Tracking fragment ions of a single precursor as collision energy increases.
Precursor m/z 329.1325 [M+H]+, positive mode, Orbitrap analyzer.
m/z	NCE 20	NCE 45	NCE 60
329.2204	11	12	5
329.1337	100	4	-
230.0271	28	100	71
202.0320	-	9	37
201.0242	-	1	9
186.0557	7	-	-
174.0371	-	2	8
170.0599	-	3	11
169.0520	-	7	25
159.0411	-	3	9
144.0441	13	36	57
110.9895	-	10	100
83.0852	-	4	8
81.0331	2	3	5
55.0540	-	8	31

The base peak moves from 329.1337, C18H21N2O2S+, at the lowest energy to 110.9895, C5H3OS+, at the highest.
Fragments	230.0271 C12H8NO2S+; 202.0320 C11H8NOS+; 170.0599 C11H8NO+; 169.0520 C11H7NO+; 144.0441 C9H6NO+; 110.9895 C5H3OS+; 55.0540 C4H7+
Formula	C18H20N2O2S
Smiles	CC1CCN(C(=O)c2cccc(NC(=O)c3cccs3)c2)CC1
